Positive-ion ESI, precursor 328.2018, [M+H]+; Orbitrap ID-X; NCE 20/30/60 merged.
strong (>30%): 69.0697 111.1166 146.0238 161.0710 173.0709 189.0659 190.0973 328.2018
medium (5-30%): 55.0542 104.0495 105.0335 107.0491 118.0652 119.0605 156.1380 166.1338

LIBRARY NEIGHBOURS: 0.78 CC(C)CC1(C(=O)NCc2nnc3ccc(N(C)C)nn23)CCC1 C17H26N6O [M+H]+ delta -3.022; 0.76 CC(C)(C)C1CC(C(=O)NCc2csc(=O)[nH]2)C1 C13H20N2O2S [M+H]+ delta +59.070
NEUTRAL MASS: 327.1947
CANDIDATE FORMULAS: C19H25N3O2 (-0.5 ppm), C11H27ClFN7O (-1.3 ppm), C13H31Cl2N5 (-3.4 ppm); 13 CHNOPSFCl formulas within 5 ppm
FORMULA: C19H25N3O2
FRAGMENTS: 190.0973 C10H12N3O+; 189.0659 C10H9N2O2+; 173.0709 C10H9N2O+; 161.0710 C9H9N2O+; 118.0652 C8H8N+; 111.1166 C8H15+; 69.0697 C5H9+; 55.0542 C4H7+
SMILES: CC1(C)CCC(C(=O)NCCc2nnc(-c3ccccc3)o2)CC1
